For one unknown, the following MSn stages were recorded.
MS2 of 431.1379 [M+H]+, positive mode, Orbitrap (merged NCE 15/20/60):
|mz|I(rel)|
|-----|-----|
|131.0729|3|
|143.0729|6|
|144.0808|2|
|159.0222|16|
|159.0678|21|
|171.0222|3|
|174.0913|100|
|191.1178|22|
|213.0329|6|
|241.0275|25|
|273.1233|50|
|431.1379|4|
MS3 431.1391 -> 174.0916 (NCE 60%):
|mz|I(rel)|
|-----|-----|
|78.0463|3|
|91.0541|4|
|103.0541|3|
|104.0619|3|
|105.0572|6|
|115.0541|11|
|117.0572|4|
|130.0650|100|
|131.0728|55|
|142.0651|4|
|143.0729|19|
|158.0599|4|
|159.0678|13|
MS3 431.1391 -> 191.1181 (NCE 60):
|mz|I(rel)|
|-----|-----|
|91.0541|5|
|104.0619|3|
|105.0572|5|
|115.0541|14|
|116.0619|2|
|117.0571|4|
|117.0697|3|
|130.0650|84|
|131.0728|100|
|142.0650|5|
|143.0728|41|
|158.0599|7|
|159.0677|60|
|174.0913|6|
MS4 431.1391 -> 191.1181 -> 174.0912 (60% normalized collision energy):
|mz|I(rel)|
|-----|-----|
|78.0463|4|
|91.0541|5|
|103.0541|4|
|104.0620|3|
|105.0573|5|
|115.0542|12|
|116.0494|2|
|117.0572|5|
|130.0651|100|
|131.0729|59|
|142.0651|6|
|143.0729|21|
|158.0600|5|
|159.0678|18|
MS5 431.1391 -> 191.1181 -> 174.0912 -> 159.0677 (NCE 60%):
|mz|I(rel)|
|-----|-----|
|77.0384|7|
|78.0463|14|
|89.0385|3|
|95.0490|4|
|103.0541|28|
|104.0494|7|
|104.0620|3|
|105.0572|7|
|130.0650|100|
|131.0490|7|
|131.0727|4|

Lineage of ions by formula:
C20H23N4O5S+ -(C9H11N3O4S)-> C11H12NO+
C20H23N4O5S+ -(C9H8N2O4S)-> C11H15N2O+ -(H3N)-> C11H12NO+ -(CH3)-> C10H9NO+
Formula: C20H22N4O5S
Smiles: COc1ccc2[nH]cc(CCNC(=O)c3sc(NC(=O)CCC(=O)O)nc3C)c2c1
Name: EiM08-26631
